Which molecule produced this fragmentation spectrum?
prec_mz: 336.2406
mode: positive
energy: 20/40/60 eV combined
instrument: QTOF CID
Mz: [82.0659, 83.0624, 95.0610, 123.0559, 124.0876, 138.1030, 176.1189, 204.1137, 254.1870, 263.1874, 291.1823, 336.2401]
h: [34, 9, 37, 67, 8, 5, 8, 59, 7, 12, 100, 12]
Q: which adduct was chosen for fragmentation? [M+H]+. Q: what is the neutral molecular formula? C17H29N5O2. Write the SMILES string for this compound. CC(C)C(=O)NC1CCN(C(=O)C(c2cncn2C)N(C)C)CC1.
